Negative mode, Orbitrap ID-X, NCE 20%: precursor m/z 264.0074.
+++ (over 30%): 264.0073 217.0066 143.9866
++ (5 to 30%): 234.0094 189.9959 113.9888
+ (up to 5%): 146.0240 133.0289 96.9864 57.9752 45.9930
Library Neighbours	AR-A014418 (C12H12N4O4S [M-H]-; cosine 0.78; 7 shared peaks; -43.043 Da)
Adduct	[M-H]-
Formula	C10H7N3O4S
Fragments	217.0066 C10H5N2O2S-, 143.9866 C3H2N3O2S-, 113.9888 C3H2N2OS-
Rdbe	9
Smiles	O=C(Nc1ncc([N+](=O)[O-])s1)c1ccccc1O
Name	Tizoxanide
